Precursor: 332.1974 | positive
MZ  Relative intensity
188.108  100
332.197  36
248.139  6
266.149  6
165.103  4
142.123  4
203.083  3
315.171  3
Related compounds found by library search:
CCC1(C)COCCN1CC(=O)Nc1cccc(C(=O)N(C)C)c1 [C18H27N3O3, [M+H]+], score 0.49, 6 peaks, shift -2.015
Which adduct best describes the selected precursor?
[M+H]+
Calc. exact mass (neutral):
331.1896
Which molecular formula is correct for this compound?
C18H25N3O3
Rings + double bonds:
8
Please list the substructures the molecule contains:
amide, methoxy, aniline nitrogen, benzene ring, piperidine, pyrrolidine
Inferred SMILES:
COC1CC(C(N)=O)N(C(=O)c2ccc(N3CCCCC3)cc2)C1
Which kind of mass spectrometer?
Bruker timsTOF Pro 2
CE:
20 eV
Collision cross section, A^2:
183.7
